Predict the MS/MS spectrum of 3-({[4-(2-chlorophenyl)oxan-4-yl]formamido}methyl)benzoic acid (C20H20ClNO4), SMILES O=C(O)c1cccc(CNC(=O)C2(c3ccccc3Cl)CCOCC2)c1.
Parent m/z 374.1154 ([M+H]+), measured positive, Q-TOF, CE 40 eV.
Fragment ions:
103.0548   3, 115.0548   5, 116.0625   5, 119.0500   4, 125.0159   100, 129.0704   5, 130.0787   9, 135.0449   8, 138.9954   5, 139.0316   34, 141.0706   10, 142.0783   26, 151.0315   45, 165.0473   27, 167.0268   3, 177.0475   26, 193.0424   4, 195.0575   24
